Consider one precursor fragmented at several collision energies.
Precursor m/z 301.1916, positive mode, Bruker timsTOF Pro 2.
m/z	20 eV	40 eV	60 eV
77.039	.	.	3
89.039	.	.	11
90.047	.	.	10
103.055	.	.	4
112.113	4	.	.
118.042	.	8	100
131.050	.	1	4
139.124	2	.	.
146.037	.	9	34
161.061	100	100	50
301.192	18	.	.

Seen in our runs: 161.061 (C10H9O2+) tops the low-energy scan, 118.042 (C8H6O+) tops the high-energy scan.
Adduct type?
[M+H]+
Top-ranked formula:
C18H24N2O2
Best-matching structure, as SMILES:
COc1ccc2oc(CNCC3CCN(C4CC4)C3)cc2c1
